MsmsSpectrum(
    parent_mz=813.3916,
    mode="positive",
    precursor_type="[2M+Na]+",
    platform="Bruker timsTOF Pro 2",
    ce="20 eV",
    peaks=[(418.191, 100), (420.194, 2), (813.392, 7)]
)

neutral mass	395.2009
formula	C23H26FN3O2
